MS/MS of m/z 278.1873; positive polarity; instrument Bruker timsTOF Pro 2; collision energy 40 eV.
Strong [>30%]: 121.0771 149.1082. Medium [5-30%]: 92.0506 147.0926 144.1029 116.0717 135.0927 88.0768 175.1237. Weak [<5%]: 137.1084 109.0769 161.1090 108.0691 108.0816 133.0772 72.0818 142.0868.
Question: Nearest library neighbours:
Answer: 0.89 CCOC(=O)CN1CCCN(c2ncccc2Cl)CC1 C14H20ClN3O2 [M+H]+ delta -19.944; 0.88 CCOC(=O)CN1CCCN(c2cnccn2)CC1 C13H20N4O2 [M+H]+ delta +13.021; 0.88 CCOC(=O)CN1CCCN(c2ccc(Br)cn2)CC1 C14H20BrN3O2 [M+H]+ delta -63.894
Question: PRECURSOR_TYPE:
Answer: [M+H]+
Question: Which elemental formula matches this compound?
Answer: C15H23N3O2
Question: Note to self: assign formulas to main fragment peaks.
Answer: 149.1082 C9H13N2+; 147.0926 C9H11N2+; 144.1029 C7H14NO2+; 121.0771 C7H9N2+; 92.0506 C6H6N+
Question: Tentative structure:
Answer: CCOC(=O)CN1CCCN(c2cc(C)ccn2)CC1
Question: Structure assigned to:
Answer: ethyl 2-[4-(4-methylpyridin-2-yl)-1,4-diazepan-1-yl]acetate
